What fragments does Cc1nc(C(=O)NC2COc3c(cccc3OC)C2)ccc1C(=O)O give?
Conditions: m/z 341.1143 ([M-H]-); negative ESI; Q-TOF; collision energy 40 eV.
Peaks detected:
122.0378, 999; 163.0643, 861; 135.0563, 828; 159.0566, 584; 161.0720, 371; 178.0878, 331; 229.0624, 257; 282.1011, 235; 92.0505, 230; 297.1246, 148; 117.0460, 120; 162.0560, 69; 146.0372, 68; 137.0608, 65; 134.0380, 62; 121.0301, 58
Ion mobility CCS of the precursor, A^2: 193.9
